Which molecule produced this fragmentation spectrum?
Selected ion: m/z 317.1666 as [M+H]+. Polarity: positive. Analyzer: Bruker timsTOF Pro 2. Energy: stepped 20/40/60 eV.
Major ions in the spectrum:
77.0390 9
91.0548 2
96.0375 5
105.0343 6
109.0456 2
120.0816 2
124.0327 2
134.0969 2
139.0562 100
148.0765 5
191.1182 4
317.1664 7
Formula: C18H21FN2O2
Rdbe: 9
Smiles: COc1ccc(CN(C)C(=O)c2cccc(N(C)C)c2)cc1F
